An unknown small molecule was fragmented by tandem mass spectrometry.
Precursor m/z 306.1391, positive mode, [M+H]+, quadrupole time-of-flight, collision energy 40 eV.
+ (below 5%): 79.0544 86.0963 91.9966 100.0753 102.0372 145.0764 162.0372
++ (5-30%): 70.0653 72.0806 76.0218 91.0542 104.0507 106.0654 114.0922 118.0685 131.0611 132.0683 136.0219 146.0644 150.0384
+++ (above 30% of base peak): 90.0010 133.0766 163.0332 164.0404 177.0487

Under [M+H]+, neutral M equals 306.1391 - 1.0073 = 305.1318 Da.
Neutral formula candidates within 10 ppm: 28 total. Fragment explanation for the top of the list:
C11H20FN5O2S -1.1 ppm, 89%
C14H19N5OS +2.6 ppm, 98%
C12H24N3O2PS -2.8 ppm, 77%
C14H19N5OS explains the most fragment signal, so it is taken as the formula (+2.6 ppm, 8 rings plus double bonds).
Fragment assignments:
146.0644 C6H12NOS+, loss of C8H8N4
118.0685 C5H12NS+, loss of C9H8N4O
114.0922 C6H12NO+, loss of C8H8N4S
91.0542 C7H7+, loss of C7H13N5OS
90.0010 C2H4NOS+, loss of C12H16N4
72.0806 C4H10N+, loss of C10H10N4OS
70.0653 C4H8N+, loss of C10H12N4OS
Assigned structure CCC(C)NC(=O)CSc1nnnn1-c1ccc(C)cc1; molecular formula C14H19N5OS.
